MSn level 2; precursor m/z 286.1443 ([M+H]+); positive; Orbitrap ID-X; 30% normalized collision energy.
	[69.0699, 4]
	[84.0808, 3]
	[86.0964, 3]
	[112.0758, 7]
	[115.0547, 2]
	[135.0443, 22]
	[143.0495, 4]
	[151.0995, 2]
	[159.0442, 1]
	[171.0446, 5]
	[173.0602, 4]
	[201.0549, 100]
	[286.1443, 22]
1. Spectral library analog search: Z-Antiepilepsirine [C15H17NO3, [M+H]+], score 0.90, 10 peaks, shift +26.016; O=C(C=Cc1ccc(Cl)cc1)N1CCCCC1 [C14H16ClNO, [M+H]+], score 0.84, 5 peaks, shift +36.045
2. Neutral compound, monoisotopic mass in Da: 285.1365
3. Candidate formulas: C10H25ClN3O2P (-0.9 ppm), C17H19NO3 (+1.9 ppm), C7H20FN7O2S (-4.6 ppm); 13 CHNOPSFCl formulas within 5 ppm
4. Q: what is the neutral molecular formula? C17H19NO3
5. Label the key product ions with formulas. 201.0549 C12H9O3+; 173.0602 C11H9O2+; 171.0446 C11H7O2+; 143.0495 C10H7O+; 135.0443 C8H7O2+; 112.0758 C6H10NO+; 69.0699 C5H9+
6. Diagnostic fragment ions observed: 84.0808 = tetrahydropyridinium (piperidine type)
7. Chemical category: Alkaloids and derivatives
8. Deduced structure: O=C(C=CC=Cc1ccc2c(c1)OCO2)N1CCCCC1
9. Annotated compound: piperine
